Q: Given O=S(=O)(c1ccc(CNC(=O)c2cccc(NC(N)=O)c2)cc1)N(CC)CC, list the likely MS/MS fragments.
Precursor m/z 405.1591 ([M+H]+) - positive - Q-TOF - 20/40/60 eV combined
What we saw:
MAJOR, > 30 %: 388.133 [C19H22N3O4S+],362.154 [C18H24N3O3S+],162.128,146.024 [C8H4NO2+]
MODERATE, 5–30 %: 251.082 [C15H11N2O2+],163.051 [C8H7N2O2+],147.105,139.056,120.045 [C7H6NO+],118.065 [C8H8N+],91.054 [C7H7+],72.081 [C4H10N+]
Collision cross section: 189.2
